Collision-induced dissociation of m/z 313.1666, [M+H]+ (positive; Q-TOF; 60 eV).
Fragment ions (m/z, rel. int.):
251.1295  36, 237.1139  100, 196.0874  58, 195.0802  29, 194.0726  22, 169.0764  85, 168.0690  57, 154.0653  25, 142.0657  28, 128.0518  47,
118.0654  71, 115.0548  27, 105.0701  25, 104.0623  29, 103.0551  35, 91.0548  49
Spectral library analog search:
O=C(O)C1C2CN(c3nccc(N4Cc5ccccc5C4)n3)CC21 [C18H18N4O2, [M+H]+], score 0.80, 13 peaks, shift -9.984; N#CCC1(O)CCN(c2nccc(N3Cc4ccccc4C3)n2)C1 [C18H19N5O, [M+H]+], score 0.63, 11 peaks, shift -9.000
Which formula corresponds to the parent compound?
C17H20N4O2
Write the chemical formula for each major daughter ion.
237.1139 C14H13N4+; 196.0874 C12H10N3+; 118.0654 C8H8N+
Enter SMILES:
OC1CC(O)CN(c2nccc(N3Cc4ccccc4C3)n2)C1
